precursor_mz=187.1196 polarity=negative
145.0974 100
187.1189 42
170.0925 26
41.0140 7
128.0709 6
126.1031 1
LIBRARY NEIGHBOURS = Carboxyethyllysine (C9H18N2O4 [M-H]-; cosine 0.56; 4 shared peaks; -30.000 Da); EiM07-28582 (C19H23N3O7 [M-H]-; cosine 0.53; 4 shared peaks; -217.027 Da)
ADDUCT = [M-H]-
NEUTRAL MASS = 188.1273
FORMULA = C7H16N4O2
FRAGMENTS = 170.0925 C7H12N3O2-; 128.0709 C6H10NO2-; 41.0140 CHN2-
CLASS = Organic acids and derivatives > Carboxylic acids and derivatives > Amino acids, peptides, and analogues
NAME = L-Homoarginine
SMILES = NC(N)=NCCCCC(N)C(=O)O
MAIN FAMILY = Fabaceae
INSTRUMENT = Orbitrap ID-X
COLLISION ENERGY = merged NCE 20/30/60
